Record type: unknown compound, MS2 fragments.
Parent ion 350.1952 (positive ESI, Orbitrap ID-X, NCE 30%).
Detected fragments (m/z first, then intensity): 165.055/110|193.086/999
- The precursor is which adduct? [M+H]+
- Which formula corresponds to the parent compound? C19H27NO5
- 2D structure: CCOC(=O)C1CCCN(C(=O)c2ccc(OCC)c(OCC)c2)C1
